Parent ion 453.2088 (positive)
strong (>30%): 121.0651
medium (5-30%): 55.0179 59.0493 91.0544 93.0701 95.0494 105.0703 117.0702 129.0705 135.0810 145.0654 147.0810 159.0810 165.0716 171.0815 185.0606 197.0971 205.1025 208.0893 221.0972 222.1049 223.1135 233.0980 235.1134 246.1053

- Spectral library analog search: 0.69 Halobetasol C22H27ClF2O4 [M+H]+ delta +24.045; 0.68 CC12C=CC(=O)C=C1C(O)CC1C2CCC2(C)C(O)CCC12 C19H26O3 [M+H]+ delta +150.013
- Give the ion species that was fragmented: [M+H]+
- Formula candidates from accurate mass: C25H34F2OS2 (-0.9 ppm), C24H30F2O6 (+1.1 ppm), C18H31F3N6S2 (+2.5 ppm); 102 CHNOPSFCl formulas within 5 ppm
- What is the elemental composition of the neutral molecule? C24H30F2O6
- Assign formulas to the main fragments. 246.1053 C15H15FO2+, 208.0893 C12H13FO2+, 121.0651 C8H9O+, 105.0703 C8H9+, 95.0494 C6H7O+, 93.0701 C7H9+, 91.0544 C7H7+, 59.0493 C3H7O+
- m/z 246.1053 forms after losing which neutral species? C9H16FO4
- Based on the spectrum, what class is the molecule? Hydroxysteroids
- Which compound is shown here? Fluocinolone acetonide
- Write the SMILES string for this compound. CC1(C)OC2CC3C4CC(F)C5=CC(=O)C=CC5(C)C4(F)C(O)CC3(C)C2(C(=O)CO)O1
- Which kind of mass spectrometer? Orbitrap ID-X
- Energy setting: NCE 60
